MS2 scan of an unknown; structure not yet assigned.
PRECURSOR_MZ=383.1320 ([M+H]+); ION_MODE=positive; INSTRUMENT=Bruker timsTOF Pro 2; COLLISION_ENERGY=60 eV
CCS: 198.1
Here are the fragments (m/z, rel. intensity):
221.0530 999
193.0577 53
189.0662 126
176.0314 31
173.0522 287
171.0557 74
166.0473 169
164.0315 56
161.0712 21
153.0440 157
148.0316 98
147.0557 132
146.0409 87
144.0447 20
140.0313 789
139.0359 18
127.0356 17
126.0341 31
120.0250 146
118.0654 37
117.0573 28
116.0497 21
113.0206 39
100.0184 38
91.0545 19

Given [M+H]+, one obtains M = 383.1320 - 1.0073 = 382.1247 Da.
Formula: C20H16F2N4O2, +1.5 ppm, RDBE 14 (one of 140 candidates at 10 ppm).
Peak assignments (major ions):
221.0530 C11H7F2N2O+, loss of C9H10N2O
189.0662 C10H9N2O2+, loss of C10H8F2N2
171.0557 C10H7N2O+, loss of C10H10F2N2O
153.0440 C10H5N2+, loss of C10H12F2N2O2
147.0557 C8H7N2O+, loss of C12H10F2N2O
Assigned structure Cc1cn(-c2c(F)cccc2F)nc1C(=O)Nc1ccc2c(c1)CCC(=O)N2; molecular formula C20H16F2N4O2.
